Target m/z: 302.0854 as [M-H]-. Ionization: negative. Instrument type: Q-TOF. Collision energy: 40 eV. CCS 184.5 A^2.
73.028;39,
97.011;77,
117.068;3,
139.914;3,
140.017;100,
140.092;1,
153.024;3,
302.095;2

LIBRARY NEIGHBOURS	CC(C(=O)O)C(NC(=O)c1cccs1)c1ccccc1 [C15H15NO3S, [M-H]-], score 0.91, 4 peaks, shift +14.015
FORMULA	C16H17NO3S
RDBE	9
SMILES	Cc1cscc1C(=O)NC(c1ccccc1)C(C)C(=O)O
